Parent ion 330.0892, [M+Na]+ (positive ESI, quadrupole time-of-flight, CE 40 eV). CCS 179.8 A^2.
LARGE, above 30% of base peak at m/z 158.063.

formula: C14H17N3O3S
groups: lactam, thioether, furan
smiles: Cc1occc1-c1nnc(SCC2CCCN(C)C2=O)o1
